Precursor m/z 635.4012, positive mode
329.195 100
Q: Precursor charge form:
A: [2M+Na]+
Q: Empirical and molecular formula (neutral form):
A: C16H26N4O2
Q: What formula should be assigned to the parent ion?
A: C32H52N8NaO4+
Q: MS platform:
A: Bruker timsTOF Pro 2
Q: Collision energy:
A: 20/40/60 eV combined
Q: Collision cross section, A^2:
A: 252.5
